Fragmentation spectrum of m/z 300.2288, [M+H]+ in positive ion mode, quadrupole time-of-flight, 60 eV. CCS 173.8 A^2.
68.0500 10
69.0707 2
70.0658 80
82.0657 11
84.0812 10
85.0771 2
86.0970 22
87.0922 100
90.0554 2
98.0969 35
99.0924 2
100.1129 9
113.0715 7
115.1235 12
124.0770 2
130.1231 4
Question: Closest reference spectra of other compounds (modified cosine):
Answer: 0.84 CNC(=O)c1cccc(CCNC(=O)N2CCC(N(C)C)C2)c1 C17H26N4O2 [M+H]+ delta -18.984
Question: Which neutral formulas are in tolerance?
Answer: C15H29N3O3 (+2.1 ppm), C13H26FN7 (-6.2 ppm), C15H29F4N (-7.0 ppm), C8H26FN9O2 (+7.3 ppm); 5 CHNOPSFCl formulas within 10 ppm
Question: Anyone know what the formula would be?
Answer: C15H29N3O3
Question: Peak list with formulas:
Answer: 115.1235 C6H15N2+; 98.0969 C6H12N+; 87.0922 C4H11N2+; 86.0970 C5H12N+; 70.0658 C4H8N+
Question: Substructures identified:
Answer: amide, methoxy, tertiary amine, pyrrolidine
Question: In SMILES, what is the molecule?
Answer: COCC(=O)NC(CC(C)C)C(=O)N1CCC(N(C)C)C1
